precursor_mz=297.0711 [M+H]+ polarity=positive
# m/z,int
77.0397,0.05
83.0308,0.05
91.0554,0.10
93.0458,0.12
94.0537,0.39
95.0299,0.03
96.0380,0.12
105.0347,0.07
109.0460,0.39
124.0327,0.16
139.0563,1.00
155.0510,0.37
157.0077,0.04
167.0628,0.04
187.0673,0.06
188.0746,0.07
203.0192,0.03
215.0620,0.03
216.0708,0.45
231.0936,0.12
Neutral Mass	296.0631
Candidate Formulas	C12H12N2O7 (-2.1 ppm), C13H13FN2O3S (+2.5 ppm), C12H15ClF2O4 (+3.8 ppm); 60 CHNOPSFCl formulas within 10 ppm
Formula	C13H13FN2O3S
Fragments	139.0563 C8H8FO+, 124.0327 C7H5FO+, 109.0460 C7H6F+
Smiles	c1cccnc1NS(=O)(=O)c1ccc(OC)c(F)c1C
Name	3-fluoro-4-methoxy-2-methyl-N-(pyridin-2-yl)benzene-1-sulfonamide
Instrument	Bruker timsTOF Pro 2
Collision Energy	40 eV
Ccs	163.6
